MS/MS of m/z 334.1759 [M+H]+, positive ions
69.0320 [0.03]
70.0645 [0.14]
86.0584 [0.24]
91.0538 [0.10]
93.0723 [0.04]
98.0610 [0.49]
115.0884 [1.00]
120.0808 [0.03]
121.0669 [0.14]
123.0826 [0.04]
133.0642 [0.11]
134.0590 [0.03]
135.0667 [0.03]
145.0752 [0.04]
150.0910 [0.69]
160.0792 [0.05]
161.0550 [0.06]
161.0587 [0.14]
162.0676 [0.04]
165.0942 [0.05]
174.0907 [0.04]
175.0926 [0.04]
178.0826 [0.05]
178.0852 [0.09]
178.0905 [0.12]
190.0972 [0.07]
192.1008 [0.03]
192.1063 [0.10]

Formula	C17H23N3O4
Smiles	COc1cccc(CC(NC(C)=O)C(=O)N2CCC(C(N)=O)C2)c1
Name	1-[2-acetamido-3-(3-methoxyphenyl)propanoyl]pyrrolidine-3-carboxamide
Instrument	Bruker timsTOF Pro 2
Collision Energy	20/40/60 eV combined
Ccs	177.5
